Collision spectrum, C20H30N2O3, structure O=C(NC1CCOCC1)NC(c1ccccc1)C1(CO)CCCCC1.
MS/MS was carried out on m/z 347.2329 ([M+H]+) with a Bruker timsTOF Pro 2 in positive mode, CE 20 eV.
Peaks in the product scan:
mass_to_charge = [145.098, 102.092, 185.133, 117.070, 347.234, 203.144, 143.086, 129.070, 220.170, 121.065, 85.066]
abundance = [100, 50, 46, 28, 20, 10, 9, 7, 7, 3, 2]
annotation = ["C6H13N2O2+", "C5H12NO+", "C14H17+", "C9H9+", "C20H31N2O3+", "C14H19O+", "C11H11+", "C10H9+", "C14H22NO+", "C8H9O+", "C5H9O+"]
